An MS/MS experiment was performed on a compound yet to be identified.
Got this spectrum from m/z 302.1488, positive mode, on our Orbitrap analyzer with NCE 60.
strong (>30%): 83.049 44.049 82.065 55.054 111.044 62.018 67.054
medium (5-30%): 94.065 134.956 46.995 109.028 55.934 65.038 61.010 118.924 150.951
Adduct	[M+H]+
Precursor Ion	C16H20N3O3+
Fragments	83.049 C5H7O+, 82.065 C5H8N+, 44.049 C2H6N+
Formula	C16H19N3O3
Rdbe	9
Smiles	CCOc1ccc(-c2noc(C34CNCC3COC4)n2)cc1
